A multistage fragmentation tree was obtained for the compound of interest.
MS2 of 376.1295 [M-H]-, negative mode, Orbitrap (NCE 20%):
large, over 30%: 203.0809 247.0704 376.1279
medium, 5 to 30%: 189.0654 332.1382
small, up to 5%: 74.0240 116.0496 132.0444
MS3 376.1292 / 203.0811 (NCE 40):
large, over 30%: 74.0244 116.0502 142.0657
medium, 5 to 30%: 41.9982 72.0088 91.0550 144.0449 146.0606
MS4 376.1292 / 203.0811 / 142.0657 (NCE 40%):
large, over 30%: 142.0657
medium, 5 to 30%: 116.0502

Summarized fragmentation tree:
C21H18N3O4-, minus C10H7NO2 gives C11H11N2O2-, minus CH3NO2 gives C10H8N-
FORMULA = C21H19N3O4
CLASS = Amino acids, peptides, and analogues
SMILES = O=C(CN1Cc2ccccc2C1=O)NC(Cc1c[nH]c2ccccc12)C(=O)O
